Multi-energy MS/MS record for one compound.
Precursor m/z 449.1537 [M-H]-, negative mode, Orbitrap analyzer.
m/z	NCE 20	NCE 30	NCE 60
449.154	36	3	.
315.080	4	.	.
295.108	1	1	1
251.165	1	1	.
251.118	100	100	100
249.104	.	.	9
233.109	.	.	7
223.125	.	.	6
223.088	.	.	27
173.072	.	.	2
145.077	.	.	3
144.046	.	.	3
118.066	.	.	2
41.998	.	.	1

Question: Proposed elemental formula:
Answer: C25H26N2O4S
Question: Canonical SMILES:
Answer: COc1ccc(CCS(=O)(=O)Nc2ccc3c(c2)N(C(=O)c2ccccc2)CCC3)cc1
